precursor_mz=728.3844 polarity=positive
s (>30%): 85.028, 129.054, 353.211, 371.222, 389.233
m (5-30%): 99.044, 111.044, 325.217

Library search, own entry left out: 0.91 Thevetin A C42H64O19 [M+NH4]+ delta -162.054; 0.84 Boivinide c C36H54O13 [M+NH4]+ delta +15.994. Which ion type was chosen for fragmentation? [M+NH4]+. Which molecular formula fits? C36H54O14. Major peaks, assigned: 389.233 C23H33O5+; 371.222 C23H31O4+; 353.211 C23H29O3+. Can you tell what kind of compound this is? Steroid lactones. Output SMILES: COC1C(O)C(OC2CCC3(C=O)C(CCC4C3CCC3(C)C(C5=CC(=O)OC5)CCC43O)C2)OC(C)C1OC1OC(CO)C(O)C(O)C1O. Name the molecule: Boivinide A. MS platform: Orbitrap ID-X. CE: 20% (normalized).
